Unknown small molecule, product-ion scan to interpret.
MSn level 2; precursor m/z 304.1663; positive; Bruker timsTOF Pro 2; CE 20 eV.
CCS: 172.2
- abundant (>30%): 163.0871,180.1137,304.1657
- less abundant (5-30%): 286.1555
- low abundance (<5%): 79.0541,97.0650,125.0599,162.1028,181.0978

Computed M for [M+H]+: 304.1663 - 1.0073 = 303.1590
Candidates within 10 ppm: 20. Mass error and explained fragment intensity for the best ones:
C9H21N9OS +0.2 ppm, 100%
C16H21N3O3 +2.4 ppm, 100%
C14H26NO4P -3.0 ppm, 100%
Candidate C16H21N3O3 preferred (+2.4 ppm, RDBE 8); candidates such as C9H21N9OS achieve the same coverage only with more heteroatom kinds.
Going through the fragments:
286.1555 C16H20N3O2+, loss of water (H2O)
180.1137 C9H14N3O+, loss of C7H8O2
163.0871 C9H11N2O+, loss of C7H11NO2
79.0541 C6H7+, loss of C10H15N3O3
It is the C16H21N3O3 compound drawn as CC1CCCc2cc(C(=O)NC3CC(C(=O)O)C4CC34)nn21.
